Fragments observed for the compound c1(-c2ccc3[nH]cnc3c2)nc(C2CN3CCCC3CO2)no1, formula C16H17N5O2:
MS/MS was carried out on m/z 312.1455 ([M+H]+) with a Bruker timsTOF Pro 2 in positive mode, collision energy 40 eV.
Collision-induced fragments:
# SMALL (≤ 5 %)
124.0770 [C7H10NO+]
# MEDIUM (5–30 %)
98.0972 [C6H12N+] 117.0452 [C7H5N2+] 151.0873 168.1140 [C8H14N3O+]
# LARGE (> 30 %)
96.0817 [C6H10N+] 145.0403 [C8H5N2O+] 126.0921 [C7H12NO+]
CCS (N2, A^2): 182.1
